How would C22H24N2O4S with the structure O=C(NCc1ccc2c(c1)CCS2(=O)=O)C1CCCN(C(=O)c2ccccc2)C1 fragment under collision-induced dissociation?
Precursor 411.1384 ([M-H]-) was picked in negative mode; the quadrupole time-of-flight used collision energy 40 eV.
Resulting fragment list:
• 411.139 — 656 = C22H23N2O4S-
• 347.178 — 491 = C22H23N2O2-
• 278.086 — 349 = C14H16NO3S-
• 235.081 — 104
• 222.021 — 189
• 215.123 — 70
• 214.125 — 623 = C14H16NO-
• 205.031 — 62
• 188.108 — 999 = C12H14NO-
• 167.016 — 474 = C8H7O2S-
• 158.062 — 86 = C10H8NO-
• 146.061 — 265 = C9H8NO-
• 120.046 — 180 = C7H6NO-
• 110.061 — 61 = C6H8NO-
Ion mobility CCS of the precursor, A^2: 197.6
